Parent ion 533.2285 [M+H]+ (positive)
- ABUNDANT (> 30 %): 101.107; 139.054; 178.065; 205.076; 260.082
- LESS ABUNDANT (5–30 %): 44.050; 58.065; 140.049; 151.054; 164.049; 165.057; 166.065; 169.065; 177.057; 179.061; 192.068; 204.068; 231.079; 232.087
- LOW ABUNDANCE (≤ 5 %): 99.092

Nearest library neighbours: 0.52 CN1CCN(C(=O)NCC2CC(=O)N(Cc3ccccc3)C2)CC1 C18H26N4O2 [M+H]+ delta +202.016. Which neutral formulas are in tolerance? C19H36F3N6O4PS (+0.7 ppm), C29H27F3N6O (+2.6 ppm), C29H37ClO7 (-2.9 ppm), C25H42Cl2N4S2 (-3.0 ppm); 202 CHNOPSFCl formulas within 5 ppm. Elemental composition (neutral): C29H27F3N6O. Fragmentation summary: 260.082 C16H10N3O+, 140.049 C10H6N+, 101.107 C5H13N2+, 58.065 C3H8N+, 44.050 C2H6N+. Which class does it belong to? Benzene and substituted derivatives / Anilides. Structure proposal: Cc1ccc(C(=O)Nc2ccc(CN3CCN(C)CC3)c(C(F)(F)F)c2)cc1C#Cc1cnc2ccnn2c1. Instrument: Orbitrap ID-X, MSn scans merged into one pseudo-MS2. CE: stepped or merged NCE 20/30/40/60.
